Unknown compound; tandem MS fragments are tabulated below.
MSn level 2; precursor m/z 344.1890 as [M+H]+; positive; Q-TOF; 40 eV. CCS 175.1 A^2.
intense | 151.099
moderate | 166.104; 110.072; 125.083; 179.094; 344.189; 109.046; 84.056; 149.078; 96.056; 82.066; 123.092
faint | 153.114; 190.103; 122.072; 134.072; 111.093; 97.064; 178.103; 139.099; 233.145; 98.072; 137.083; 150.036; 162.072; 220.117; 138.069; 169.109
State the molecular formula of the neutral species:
C18H22FN5O
Putative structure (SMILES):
Cc1nnc2n1CC(C(=O)NC1(Cc3ccc(F)cc3)CC1)N(C)C2
